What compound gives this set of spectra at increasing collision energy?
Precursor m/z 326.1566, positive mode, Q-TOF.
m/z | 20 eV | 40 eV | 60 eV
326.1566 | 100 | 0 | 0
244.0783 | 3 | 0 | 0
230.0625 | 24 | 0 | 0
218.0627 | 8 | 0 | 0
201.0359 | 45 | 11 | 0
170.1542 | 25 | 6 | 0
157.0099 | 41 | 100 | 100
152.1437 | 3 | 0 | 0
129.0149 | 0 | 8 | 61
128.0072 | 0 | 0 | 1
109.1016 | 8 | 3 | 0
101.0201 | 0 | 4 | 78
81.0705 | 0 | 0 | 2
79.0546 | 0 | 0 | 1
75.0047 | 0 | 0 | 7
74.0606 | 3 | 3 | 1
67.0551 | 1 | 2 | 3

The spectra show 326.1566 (C17H22F2NO3+) as the strongest signal at low energy, with 157.0099 (C7H3F2O2+) taking its place at high energy.
1. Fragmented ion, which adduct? [M+H]+
2. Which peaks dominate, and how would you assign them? 230.0625 C10H10F2NO3+, 201.0359 C9H7F2O3+, 170.1542 C10H20NO+, 157.0099 C7H3F2O2+, 129.0149 C6H3F2O+, 101.0201 C5H3F2+
3. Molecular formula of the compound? C17H21F2NO3
4. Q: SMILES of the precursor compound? O=C(c1cc(F)c(O)c(F)c1)N1CCOC(C2CCCCC2)C1
